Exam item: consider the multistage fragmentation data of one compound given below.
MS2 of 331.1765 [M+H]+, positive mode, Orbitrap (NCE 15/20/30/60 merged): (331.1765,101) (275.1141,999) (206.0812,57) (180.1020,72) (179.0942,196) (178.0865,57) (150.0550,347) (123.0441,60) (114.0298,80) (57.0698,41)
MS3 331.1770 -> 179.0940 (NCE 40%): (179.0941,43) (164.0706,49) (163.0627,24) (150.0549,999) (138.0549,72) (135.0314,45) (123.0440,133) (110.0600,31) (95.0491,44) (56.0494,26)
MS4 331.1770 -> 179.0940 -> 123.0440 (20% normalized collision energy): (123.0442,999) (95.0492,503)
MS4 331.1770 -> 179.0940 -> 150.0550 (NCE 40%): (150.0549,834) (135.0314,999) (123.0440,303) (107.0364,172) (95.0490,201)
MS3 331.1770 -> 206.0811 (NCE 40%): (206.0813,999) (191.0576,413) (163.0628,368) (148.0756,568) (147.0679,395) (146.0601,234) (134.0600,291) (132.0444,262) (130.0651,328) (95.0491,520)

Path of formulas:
C17H23N4O3+ -(C7H10N3O)-> C10H13NO2+ -(C3H6N)-> C7H7O2+
C17H23N4O3+ -(C7H10N3O)-> C10H13NO2+ -(C2H5)-> C8H8NO2+
C17H23N4O3+ -(C6H11N3)-> C11H12NO3+
Q: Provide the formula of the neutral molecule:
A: C17H22N4O3
Q: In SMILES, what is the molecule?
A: COc1ccc2c(c1)N(C(=O)c1ncn(C(C)(C)C)n1)CC(C)O2
